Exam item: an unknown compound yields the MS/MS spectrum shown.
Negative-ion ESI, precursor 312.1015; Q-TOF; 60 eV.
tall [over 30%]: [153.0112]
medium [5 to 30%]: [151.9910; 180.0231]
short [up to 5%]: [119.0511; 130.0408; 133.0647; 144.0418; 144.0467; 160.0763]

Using [M-H]-, the arithmetic 312.1015 + 1.0073 gives 313.1088 Da for M.
Q: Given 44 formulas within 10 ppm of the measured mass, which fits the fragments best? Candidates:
C15H20ClNO4 +2.2 ppm, 100%
C13H19N3O4S -2.7 ppm, 100%
C14H20NO5P +2.8 ppm, 100%
C13H16FN3O5 +4.4 ppm, 100%
C9H15N9O2S +5.9 ppm, 100%
Equally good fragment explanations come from C15H20ClNO4 and C13H19N3O4S. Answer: C15H20ClNO4, with +2.2 ppm error and RDBE 6.
Breaking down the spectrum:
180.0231 C9H7ClNO-, loss of C6H12O3
153.0112 C8H6ClO-, loss of C7H13NO3
151.9910 C7H3ClNO-, loss of C8H16O3
144.0467 C9H6NO-, loss of C6H13ClO3
133.0647 C9H9O-, loss of C6H10ClNO3
Proposed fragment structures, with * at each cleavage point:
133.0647 *c1ccc(OC(C)C)c(*)c1
Identification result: 4-{[3-chloro-4-(propan-2-yloxy)phenyl]methyl}morpholine-3-carboxylic acid (C15H20ClNO4) with SMILES OC(=O)C1COCCN1Cc1ccc(OC(C)C)c(Cl)c1.
